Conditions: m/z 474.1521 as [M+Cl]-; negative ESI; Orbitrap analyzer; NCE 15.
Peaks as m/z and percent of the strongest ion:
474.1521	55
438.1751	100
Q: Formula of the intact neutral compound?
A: C20H24F3N5O3
Q: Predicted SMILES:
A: Cn1nc(C2CCN(CC(=O)Nc3ccc(OC(F)(F)F)cc3)CC2)n(C2CC2)c1=O
